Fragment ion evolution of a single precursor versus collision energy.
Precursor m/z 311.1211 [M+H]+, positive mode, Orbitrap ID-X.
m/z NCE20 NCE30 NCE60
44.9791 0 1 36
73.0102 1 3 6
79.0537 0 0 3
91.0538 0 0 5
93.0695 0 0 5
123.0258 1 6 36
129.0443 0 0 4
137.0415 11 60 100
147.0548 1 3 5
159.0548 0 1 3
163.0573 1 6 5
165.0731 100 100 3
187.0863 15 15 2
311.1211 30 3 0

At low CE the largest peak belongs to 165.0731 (C10H13S+); by high CE, 137.0415 (C8H9S+) is largest.
Fragments	187.0863 C11H11N2O+, 165.0731 C10H13S+, 137.0415 C8H9S+, 123.0258 C7H7S+, 44.9791 CHS+
Formula	C18H18N2OS
Smiles	c1cc(C)ccc1SCCCn1cnc2ccccc2c1=O
